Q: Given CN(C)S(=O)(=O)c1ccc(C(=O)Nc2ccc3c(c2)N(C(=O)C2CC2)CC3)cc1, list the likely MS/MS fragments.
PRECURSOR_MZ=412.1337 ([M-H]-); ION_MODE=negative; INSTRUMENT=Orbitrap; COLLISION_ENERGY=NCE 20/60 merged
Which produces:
{pic 63.962 intensité 0.120; pic 108.012 intensité 0.323; pic 139.993 intensité 0.237; pic 141.001 intensité 0.280; pic 159.056 intensité 0.155; pic 235.087 intensité 0.148; pic 304.121 intensité 0.147; pic 412.134 intensité 1.000}
